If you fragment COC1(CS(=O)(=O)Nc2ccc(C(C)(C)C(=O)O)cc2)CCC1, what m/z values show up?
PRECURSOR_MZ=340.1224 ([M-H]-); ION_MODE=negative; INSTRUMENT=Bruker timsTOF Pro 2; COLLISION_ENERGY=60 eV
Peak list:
abundant: 91.0420 177.0788
less abundant: 85.0289 [C4H5O2-] 90.0343 [C6H4N-] 86.0367 [C4H6O2-] 155.0043 [C6H5NO2S-] 131.0746 [C9H9N-] 92.0499 [C6H6N-] 132.0821 [C9H10N-] 63.9623 [O2S-] 107.0365
low abundance: 113.0076 [C5H5OS-] 118.0668 [C8H8N-] 222.0590 [C11H12NO2S-] 226.0517
Collision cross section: 182.7
